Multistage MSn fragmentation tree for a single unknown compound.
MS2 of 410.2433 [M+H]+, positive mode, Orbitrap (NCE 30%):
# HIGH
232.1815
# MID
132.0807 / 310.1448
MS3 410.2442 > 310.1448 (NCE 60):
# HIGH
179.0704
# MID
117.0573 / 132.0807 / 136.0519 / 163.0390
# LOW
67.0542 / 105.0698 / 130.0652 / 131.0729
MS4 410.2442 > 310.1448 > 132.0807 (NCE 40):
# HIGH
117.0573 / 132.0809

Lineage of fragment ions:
C24H32N3O3+ -(C5H12N2)-> C19H20NO3+ -(C10H10O3)-> C9H10N+
Formula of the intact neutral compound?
C24H31N3O3
What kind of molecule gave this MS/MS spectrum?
Benzenoids > Benzene and substituted derivatives > Benzoic acids and derivatives
In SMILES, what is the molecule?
CC(C)c1cc(C(=O)N2Cc3ccc(CN4CCN(C)CC4)cc3C2)c(O)cc1O
Proposed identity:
Onalespib
